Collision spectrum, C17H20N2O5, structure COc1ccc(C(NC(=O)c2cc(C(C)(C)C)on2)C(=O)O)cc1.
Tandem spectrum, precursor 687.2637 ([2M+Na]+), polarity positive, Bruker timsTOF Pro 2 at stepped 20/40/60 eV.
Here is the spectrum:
355.128 (1.00) "C17H20N2NaO5+" / 187.037 (0.32) "C9H8NaO3+" / 191.080 (0.07) "C8H12N2NaO2+" / 159.042 (0.06) "C8H8NaO2+" / 192.063 (0.05)
CCS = 275.5
